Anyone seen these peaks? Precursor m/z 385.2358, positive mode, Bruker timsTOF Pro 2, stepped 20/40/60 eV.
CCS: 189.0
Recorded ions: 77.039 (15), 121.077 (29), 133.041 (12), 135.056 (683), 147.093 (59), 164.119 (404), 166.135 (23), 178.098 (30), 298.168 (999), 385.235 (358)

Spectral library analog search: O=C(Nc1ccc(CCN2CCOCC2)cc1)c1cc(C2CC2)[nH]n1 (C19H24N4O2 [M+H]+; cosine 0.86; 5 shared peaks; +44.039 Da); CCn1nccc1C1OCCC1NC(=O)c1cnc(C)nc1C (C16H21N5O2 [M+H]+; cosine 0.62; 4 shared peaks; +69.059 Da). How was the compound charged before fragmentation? [M+H]+. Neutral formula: C20H28N6O2. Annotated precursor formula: C20H29N6O2+. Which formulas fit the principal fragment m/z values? 298.168 C16H20N5O+, 164.119 C9H14N3+, 147.093 C9H11N2+, 135.056 C7H7N2O+. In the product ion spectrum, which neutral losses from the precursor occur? C4H9NO (morpholine) to 298.168. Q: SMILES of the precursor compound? O=C(c1n[nH]c2c1CCC2)N1CCCC(c2[nH]ncc2CN2CCOCC2)C1.
